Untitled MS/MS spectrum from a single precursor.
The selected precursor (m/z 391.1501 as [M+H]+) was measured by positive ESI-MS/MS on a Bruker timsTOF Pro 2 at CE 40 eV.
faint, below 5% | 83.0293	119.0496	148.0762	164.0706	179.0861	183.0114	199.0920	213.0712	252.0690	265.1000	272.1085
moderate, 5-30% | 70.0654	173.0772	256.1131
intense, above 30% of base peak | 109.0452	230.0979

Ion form [M+H]+; neutral M computed as 391.1501 - 1.0073 = 390.1428.
Of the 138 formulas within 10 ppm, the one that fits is C20H23FN2O3S (+3.8 ppm, RDBE 10).
So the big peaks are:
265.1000 C13H17N2O2S+, loss of C7H7FO
256.1131 C16H15FNO+, loss of C4H9NO2S
148.0762 C9H10NO+, loss of C11H14FNO2S
109.0452 C7H6F+, loss of C13H18N2O3S; fluorobenzyl
70.0654 C4H8N+, loss of C16H16FNO3S; pyrrolinium (proline/pyrrolidine immonium)
Annotation: O=S(=O)(c1ccc(C)c(C(=O)N(C)Cc2cccc(F)c2)c1)N1CCCC1, C20H23FN2O3S
